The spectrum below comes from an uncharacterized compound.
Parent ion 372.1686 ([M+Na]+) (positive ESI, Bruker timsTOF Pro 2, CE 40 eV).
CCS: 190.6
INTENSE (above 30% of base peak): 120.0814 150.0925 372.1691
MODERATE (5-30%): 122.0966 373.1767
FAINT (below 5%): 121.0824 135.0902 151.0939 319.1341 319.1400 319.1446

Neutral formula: C21H23N3O2
Proper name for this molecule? N'-(2-cyanoethyl)-N-(2,4-dimethylphenyl)-N'-phenylbutanediamide
Which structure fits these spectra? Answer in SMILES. Cc1ccc(NC(=O)CCC(=O)N(CCC#N)c2ccccc2)c(C)c1
